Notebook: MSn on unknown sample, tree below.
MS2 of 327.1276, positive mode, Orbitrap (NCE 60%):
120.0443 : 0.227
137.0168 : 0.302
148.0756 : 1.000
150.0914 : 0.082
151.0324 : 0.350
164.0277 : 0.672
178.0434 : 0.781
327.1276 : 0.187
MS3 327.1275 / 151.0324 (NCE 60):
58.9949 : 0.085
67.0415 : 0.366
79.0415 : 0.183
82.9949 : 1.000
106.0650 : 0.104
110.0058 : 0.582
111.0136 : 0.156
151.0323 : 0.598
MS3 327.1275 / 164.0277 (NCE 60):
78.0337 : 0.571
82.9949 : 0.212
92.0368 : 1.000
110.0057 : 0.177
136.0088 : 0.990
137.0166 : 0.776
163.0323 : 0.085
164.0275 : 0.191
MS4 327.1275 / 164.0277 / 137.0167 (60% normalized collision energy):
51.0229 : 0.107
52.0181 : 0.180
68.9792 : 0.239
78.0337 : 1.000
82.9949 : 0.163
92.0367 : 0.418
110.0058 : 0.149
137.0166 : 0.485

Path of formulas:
C17H19N4OS+, minus C10H13NO gives C7H6N3S+, minus CHN gives C6H5N2S+
Precursor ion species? [M+H]+. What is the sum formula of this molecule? C17H18N4OS. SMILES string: COc1cccc(N2CCN(c3nc4cnccc4s3)CC2)c1.
